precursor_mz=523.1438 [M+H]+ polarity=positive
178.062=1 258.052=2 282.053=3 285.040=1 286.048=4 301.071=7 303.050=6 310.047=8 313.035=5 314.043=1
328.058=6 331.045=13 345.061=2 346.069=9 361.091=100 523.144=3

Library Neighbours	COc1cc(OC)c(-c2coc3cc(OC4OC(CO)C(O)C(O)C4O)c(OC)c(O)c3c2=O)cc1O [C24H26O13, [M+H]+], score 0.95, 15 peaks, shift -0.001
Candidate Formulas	C24H26O13 (-1.6 ppm), C21H22Cl2F2N10 (-1.7 ppm), C26H29ClFO6P (-1.7 ppm), C15H32Cl2F3N4O6P (-4.5 ppm); 288 CHNOPSFCl formulas within 5 ppm
Formula	C24H26O13
Neutral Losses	C6H10O5 (an anhydrohexose) to 361.091
Class	Isoflavonoids
Np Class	Shikimates and Phenylpropanoids; Isoflavonoids
Smiles	COc1cc(-c2coc3cc(OC4OC(CO)C(O)C(O)C4O)c(OC)c(O)c3c2=O)cc(O)c1OC
Name	Iridin
Main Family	Iridaceae
Instrument	Orbitrap ID-X
Collision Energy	merged NCE 15/20/60
